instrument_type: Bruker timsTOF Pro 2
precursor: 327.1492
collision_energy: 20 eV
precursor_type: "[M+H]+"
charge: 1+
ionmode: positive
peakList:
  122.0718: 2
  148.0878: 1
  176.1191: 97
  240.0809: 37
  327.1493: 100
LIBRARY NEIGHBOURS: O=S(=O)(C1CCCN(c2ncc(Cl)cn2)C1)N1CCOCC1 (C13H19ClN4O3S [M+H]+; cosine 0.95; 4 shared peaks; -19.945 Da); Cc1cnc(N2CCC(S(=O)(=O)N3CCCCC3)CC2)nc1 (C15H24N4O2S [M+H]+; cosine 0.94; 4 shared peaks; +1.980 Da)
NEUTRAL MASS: 326.1413
FORMULA: C14H22N4O3S
SMILES: Cc1ccnc(N2CCCC(S(=O)(=O)N3CCOCC3)C2)n1
